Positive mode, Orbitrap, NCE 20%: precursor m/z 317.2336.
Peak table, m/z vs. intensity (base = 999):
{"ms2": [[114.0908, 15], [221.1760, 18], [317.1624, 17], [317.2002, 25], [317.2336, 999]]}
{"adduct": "[M+H]+", "formula": "C18H28N4O", "smiles": "Cc1cc(N2CCN(C(=O)C3CC3(C)C)CC2)nc(C(C)C)n1"}
